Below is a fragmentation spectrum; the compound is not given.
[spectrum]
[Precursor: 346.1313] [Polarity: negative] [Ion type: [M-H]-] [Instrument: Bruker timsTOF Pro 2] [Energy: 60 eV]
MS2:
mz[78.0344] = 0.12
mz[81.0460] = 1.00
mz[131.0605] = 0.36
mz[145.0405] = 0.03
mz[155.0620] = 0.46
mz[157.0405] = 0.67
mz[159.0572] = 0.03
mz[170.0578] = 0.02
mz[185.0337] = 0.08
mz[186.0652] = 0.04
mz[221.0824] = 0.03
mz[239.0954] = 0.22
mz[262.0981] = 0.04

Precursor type [M-H]-; M(neutral) = 346.1313 + 1.0073 = 347.1386 Da.
Elemental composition C19H17N5O2 (+1.0 ppm, RDBE 14), picked from 63 formulas within 10 ppm.
Candidate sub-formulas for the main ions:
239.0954 C13H11N4O-, loss of C6H5NO
185.0337 C10H5N2O2-, loss of C9H11N3
157.0405 C9H5N2O-, loss of C10H11N3O
155.0620 C10H7N2-, loss of C9H9N3O2
131.0605 C8H7N2-, loss of C11H9N3O2
81.0460 C4H5N2-, loss of C15H11N3O2
78.0344 C5H4N-, loss of C14H12N4O2
The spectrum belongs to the C19H17N5O2 compound c12cc(NC(=O)c3cc(C)n[nH]3)ccc1N(C(=O)c1cccnc1)CC2.
